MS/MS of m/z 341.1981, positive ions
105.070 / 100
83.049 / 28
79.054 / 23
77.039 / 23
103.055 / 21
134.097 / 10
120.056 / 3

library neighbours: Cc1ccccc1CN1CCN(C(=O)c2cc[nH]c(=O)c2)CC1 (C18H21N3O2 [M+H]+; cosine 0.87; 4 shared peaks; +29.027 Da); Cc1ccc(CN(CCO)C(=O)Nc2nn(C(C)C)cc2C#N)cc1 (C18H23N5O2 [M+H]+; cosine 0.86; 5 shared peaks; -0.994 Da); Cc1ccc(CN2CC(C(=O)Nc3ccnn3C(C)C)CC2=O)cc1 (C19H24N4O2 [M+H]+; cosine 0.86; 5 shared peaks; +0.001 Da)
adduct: [M+H]+
formula: C19H24N4O2
precursor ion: C19H25N4O2+
fragments: 105.070 C8H9+, 103.055 C8H7+, 83.049 C5H7O+, 79.054 C6H7+, 77.039 C6H5+
smiles: C1(C(=O)NCCC(=O)Nc2ccnn2CCc2ccccc2)CC1C
instrument: Bruker timsTOF Pro 2
collision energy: 60 eV
ccs: 183.9
